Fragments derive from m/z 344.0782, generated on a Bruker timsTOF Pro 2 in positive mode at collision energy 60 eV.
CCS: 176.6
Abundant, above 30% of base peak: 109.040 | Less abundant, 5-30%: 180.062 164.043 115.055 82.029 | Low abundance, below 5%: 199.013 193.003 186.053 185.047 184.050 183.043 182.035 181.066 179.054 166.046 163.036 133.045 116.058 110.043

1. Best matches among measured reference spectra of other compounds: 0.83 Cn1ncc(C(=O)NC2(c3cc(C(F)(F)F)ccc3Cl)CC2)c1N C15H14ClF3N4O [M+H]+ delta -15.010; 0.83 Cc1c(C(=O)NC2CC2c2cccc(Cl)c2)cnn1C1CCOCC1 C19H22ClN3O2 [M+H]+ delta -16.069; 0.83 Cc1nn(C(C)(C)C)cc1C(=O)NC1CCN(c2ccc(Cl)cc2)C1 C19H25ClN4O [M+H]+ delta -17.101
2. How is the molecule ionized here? [M+H]+
3. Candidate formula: C15H13ClF3N3O
4. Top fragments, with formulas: 180.062 C10H8F2N+, 115.055 C9H7+, 109.040 C5H5N2O+, 82.029 C4H4NO+
5. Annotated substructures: amide; benzene ring; pyrazole; trifluoromethyl; aryl chloride
6. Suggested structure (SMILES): c1(C2(NC(=O)c3cn[nH]c3C)CC2)cc(C(F)(F)F)ccc1Cl
